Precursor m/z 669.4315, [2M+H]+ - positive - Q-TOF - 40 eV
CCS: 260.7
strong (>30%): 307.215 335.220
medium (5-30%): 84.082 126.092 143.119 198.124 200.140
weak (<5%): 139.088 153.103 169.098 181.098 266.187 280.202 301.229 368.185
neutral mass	334.2117
formula	C16H26N6O2
precursor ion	C32H53N12O4+
fragments	169.098 C8H13N2O2+, 153.103 C8H13N2O+, 143.119 C7H15N2O+, 139.088 C7H11N2O+, 126.092 C7H12NO+, 84.082 C5H10N+
smiles	C1CCCCC1c1nnnn1CC(=O)N1CCCC(NC(C)=O)C1
